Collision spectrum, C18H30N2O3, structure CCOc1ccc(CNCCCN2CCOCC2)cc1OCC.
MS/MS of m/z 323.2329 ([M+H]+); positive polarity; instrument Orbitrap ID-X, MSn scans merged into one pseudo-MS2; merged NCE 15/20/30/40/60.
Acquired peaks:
MZ: 50.0151 51.0229 67.0541 77.0385 95.0490 105.0334 105.0446 123.0439 151.0752 179.1065 323.2328
Abundance: 2 75 4 40 13 9 4 100 41 43 5
assignment: [C4H2+] [C4H3+] [C5H7+] [C6H5+] [C6H7O+] [C7H5O+] - - [C9H11O2+] [C11H15O2+] [C18H31N2O3+]
